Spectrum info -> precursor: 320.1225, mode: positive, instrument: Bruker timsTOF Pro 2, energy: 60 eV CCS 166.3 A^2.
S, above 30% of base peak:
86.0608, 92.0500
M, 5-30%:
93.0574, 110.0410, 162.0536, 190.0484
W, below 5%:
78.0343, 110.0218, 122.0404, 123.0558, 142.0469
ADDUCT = [M+H]+
FORMULA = C13H16F3N3O3
NAME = N-{[2-(2,2,2-trifluoroethoxy)pyridin-3-yl]methyl}morpholine-3-carboxamide
SMILES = O=C(NCc1cccnc1OCC(F)(F)F)C1COCCN1
